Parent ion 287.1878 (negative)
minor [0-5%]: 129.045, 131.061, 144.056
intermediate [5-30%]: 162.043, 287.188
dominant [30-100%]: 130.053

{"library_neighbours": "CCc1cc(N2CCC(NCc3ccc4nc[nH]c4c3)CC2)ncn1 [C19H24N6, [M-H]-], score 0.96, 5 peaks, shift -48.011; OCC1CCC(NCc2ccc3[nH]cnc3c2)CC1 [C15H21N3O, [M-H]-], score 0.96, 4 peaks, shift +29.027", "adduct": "[M-H]-", "neutral_mass": "288.1950", "candidate_formulas": "C16H24N4O (+0.2 ppm), C16H32S2 (+1.9 ppm), C13H25FN4O2 (-3.7 ppm); 5 CHNOPSFCl formulas within 5 ppm", "formula": "C16H24N4O", "fragments": "144.056 C8H6N3-, 131.061 C8H7N2-, 130.053 C8H6N2-", "rdbe": "7", "smiles": "COCCN1CCC(NCc2ccc3nc[nH]c3c2)CC1", "name": "N-[(1H-1,3-benzodiazol-5-yl)methyl]-1-(2-methoxyethyl)piperidin-4-amine", "instrument": "Orbitrap ID-X", "collision_energy": "45% (normalized)"}
